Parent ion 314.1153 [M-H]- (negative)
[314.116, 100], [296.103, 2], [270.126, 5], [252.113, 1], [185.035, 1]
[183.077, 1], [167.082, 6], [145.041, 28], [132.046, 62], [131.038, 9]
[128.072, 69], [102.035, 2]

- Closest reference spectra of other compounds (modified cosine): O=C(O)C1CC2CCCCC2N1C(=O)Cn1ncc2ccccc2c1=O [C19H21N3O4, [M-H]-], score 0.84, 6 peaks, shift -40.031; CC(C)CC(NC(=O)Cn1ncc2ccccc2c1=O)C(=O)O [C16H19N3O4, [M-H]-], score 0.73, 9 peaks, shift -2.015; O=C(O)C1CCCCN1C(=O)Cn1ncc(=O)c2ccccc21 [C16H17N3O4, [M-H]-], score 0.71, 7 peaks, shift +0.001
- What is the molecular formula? C16H17N3O4
- MS2 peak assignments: 270.126 C15H16N3O2-, 145.041 C8H5N2O-, 132.046 C8H6NO-, 128.072 C6H10NO2-
- What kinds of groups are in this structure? carboxylic acid, amide, benzene ring, piperidine
- Structure, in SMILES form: n1cc2ccccc2c(=O)n1CC(=O)N1CCCCC1C(=O)O
- Which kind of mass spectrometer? Bruker timsTOF Pro 2
- CE: 20 eV
- Collision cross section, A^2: 180.0
